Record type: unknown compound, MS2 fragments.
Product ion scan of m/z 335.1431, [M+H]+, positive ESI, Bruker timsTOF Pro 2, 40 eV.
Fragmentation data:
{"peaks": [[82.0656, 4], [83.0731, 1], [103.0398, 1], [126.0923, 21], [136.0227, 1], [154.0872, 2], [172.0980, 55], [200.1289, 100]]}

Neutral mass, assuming [M+H]+: 335.1431 - 1.0073 = 334.1358 Da.
63 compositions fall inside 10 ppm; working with C17H22N2O3S (+2.1 ppm; RDBE 8).
Proposed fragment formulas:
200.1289 C10H18NO3+, loss of C7H5NS
172.0980 C8H14NO3+, loss of C9H9NS
126.0923 C7H12NO+, loss of C10H11NO2S
82.0656 C5H8N+, loss of C12H15NO3S
Substructure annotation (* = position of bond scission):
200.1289 *C1CCCN1CC(C)(O)C(=O)OCC
126.0923 *C1CCCN1CC(*)(C)O
82.0656 *CN1CCCC1*
All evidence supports C17H22N2O3S with the connectivity CCOC(=O)C(C)(O)CN1CCCC1c1nc2ccccc2s1.
